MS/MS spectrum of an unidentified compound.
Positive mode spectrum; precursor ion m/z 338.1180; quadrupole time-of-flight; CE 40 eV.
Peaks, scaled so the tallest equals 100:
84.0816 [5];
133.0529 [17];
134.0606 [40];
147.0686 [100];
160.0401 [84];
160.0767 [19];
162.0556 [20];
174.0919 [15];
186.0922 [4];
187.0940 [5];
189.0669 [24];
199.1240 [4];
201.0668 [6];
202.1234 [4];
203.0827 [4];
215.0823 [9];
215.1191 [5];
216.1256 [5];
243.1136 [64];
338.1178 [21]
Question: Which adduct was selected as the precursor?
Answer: [M+H]+
Question: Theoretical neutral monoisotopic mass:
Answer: 337.1096
Question: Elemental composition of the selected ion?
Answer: C15H20N3O4S+
Question: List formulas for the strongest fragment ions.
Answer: 243.1136 C14H15N2O2+; 189.0669 C10H9N2O2+; 162.0556 C9H8NO2+; 160.0401 C9H6NO2+; 134.0606 C8H8NO+
Question: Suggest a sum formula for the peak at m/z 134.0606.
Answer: C8H8NO+
Question: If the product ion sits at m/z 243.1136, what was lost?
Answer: CH5NO2S
Question: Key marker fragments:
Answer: 84.0816 = tetrahydropyridinium (piperidine type)
Question: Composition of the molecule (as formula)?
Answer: C15H19N3O4S
Question: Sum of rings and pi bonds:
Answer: 8
Question: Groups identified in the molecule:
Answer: amide, sulfonamide, pyridine, piperidine, furan
Question: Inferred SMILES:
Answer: CNS(=O)(=O)C1CCCN(C(=O)c2cc3nc(C)ccc3o2)C1
